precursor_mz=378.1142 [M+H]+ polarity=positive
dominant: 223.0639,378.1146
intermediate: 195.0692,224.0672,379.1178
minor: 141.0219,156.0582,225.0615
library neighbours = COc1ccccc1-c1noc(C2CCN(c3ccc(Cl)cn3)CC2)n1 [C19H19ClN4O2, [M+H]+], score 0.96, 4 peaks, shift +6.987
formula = C19H21Cl2N3O
fragments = 223.0639 C11H12ClN2O+, 195.0692 C10H12ClN2+, 141.0219 C6H6ClN2+
smiles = CCN(C(=O)C1CCN(c2ccc(Cl)cn2)CC1)c1ccccc1Cl
instrument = Bruker timsTOF Pro 2
collision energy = 20 eV
ccs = 186.4
